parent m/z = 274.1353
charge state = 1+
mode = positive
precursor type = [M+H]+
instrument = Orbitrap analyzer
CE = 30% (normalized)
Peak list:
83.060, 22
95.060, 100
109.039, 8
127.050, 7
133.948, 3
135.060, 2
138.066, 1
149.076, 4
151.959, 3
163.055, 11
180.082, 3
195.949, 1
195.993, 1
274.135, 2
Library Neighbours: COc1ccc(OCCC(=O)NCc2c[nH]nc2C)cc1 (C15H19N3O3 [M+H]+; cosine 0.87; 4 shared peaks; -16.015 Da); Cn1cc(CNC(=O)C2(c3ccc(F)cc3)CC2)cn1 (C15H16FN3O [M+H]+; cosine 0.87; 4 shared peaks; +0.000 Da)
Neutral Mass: 273.1277
Formula: C15H16FN3O
Fragments: 163.055 C10H8FO+; 109.039 C5H5N2O+; 95.060 C5H7N2+; 83.060 C4H7N2+
Smiles: Cc1[nH]ncc1CNC(=O)C1CC1c1ccc(F)cc1
